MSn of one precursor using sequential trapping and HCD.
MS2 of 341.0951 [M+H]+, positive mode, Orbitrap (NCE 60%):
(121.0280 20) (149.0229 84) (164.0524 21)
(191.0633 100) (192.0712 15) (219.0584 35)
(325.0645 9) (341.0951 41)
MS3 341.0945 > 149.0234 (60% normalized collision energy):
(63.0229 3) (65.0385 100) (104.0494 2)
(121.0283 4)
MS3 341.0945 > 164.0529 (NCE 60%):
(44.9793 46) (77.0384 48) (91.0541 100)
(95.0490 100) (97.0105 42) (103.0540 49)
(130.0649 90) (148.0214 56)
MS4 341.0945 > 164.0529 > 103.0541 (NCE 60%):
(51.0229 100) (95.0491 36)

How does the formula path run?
C18H17N2O3S+ -(C10H12N2S)-> C8H5O3+
- What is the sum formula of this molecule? C18H16N2O3S
- Identify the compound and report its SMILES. Cc1nc2sc(C(=O)c3ccc4c(c3)OCO4)c(N)c2c(C)c1C
